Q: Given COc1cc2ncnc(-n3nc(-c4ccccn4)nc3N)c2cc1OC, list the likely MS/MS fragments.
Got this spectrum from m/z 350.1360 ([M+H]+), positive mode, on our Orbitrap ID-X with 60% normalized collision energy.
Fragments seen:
107.0607   17,
162.0780   55 C7H8N5+,
174.0431   22 C9H6N2O2+,
177.0666   20 C9H9N2O2+,
189.0666   60 C10H9N2O2+,
230.0683   17,
264.0889   27,
292.0842   100
